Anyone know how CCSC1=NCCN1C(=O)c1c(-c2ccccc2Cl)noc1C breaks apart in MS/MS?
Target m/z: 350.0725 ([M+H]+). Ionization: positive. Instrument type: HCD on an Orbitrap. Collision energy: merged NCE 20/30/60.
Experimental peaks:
(43.0178, 10)
(103.0324, 4)
(131.0635, 17)
(150.0104, 28)
(178.0054, 100)
(220.0161, 24)
(253.0100, 3)
(263.0583, 9)
(350.0722, 13)
